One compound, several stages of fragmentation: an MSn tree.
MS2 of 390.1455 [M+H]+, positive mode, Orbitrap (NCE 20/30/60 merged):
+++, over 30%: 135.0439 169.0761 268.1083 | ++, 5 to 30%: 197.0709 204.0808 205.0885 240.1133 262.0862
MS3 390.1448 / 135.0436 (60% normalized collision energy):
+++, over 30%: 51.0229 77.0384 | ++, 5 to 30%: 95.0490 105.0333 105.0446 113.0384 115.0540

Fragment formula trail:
C22H20N3O4+, minus C14H13N3O2 gives C8H7O2+
Molecular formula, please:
C22H19N3O4
Name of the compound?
Tadalafil
SMILES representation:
c12ccccc1c1c([nH]2)C(c2ccc3c(c2)OCO3)N2C(=O)CN(C)C(=O)C2C1
